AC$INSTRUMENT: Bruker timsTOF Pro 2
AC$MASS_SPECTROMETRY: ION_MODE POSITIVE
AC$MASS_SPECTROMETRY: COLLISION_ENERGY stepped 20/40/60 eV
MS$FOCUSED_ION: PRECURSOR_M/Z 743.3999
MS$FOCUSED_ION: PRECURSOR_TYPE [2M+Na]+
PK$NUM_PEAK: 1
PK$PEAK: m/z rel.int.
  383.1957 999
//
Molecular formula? C20H28N2O4.
